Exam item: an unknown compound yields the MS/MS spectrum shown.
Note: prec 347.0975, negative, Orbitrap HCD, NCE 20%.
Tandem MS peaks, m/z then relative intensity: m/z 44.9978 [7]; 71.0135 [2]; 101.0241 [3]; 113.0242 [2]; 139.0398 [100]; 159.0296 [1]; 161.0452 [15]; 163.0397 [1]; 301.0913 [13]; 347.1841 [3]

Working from [M+HCOO]-: M = 347.0975 - 44.9982 = 302.0993 Da.
Got 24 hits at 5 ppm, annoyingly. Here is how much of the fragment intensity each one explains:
C12H13F3N4O2 +0.8 ppm, 100%
C10H10N10O2 +1.6 ppm, 100%
C14H19FO4S +1.6 ppm, 100%
C13H18O8 -2.9 ppm, 100%
C9H14F4N4O3 -3.0 ppm, 91%
Candidate C13H18O8 preferred (-2.9 ppm, RDBE 5); candidates such as C10H10N10O2 achieve the same coverage only with more heteroatom kinds.
Formulas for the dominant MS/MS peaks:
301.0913 C13H17O8-, loss of formic acid from the adduct (CH2O2)
161.0452 C6H9O5-, loss of C8H10O5
139.0398 C7H7O3-, loss of C7H12O7
44.9978 CHO2-, loss of C13H18O8
Bond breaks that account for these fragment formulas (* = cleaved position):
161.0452 *C1OC(CO)C(O)C(O)C1O
139.0398 *Oc1cc(O)cc(OC)c1
Compound: 3-methoxy-5-hydroxyphenol-1-O-beta-d-glucopyranoside. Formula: C13H18O8. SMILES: COc1cc(O)cc(OC2OC(CO)C(O)C(O)C2O)c1.
